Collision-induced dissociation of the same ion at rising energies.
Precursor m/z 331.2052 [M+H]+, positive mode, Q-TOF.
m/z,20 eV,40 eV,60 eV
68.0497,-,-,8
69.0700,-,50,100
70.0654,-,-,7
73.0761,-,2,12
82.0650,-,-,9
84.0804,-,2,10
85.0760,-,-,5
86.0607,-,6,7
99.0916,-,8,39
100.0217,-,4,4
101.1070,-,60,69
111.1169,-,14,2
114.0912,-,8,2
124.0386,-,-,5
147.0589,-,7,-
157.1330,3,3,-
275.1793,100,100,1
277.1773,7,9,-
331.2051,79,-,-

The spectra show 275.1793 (C13H27N2O2S+) as the strongest signal at low energy, with 69.0700 (C5H9+) taking its place at high energy.
1. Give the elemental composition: C16H30N2O3S
2. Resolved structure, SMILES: N1(S(=O)(=O)CC2CCCC(C)C2)CCCN(C(=O)CC)CC1
3. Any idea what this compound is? 1-{4-[(3-methylcyclohexyl)methanesulfonyl]-1,4-diazepan-1-yl}propan-1-one
